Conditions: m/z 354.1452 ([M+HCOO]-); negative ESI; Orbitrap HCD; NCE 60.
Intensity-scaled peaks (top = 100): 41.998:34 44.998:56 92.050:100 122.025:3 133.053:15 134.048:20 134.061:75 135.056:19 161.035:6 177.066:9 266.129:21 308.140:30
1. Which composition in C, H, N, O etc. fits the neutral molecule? C18H19N3O2
2. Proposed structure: O=C(C)Nc1ccc(C(=O)NCc2ccc(C3CC3)nc2)cc1
